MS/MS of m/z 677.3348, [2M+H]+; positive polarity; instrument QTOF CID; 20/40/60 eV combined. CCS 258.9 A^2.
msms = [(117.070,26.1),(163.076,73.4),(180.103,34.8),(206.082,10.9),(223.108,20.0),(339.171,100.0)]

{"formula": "C20H22N2O3", "precursor_ion": "C40H45N4O6+", "fragments": "339.171 C20H23N2O3+; 223.108 C11H15N2O3+; 180.103 C10H14NO2+; 163.076 C10H11O2+; 117.070 C9H9+", "rdbe": "11", "name": "1-[2-(2,3-dihydro-1,4-benzodioxin-6-yl)ethyl]-3-(2,3-dihydro-1H-inden-1-yl)urea", "smiles": "O=C(NCCc1ccc2c(c1)OCCO2)NC1CCc2ccccc21"}
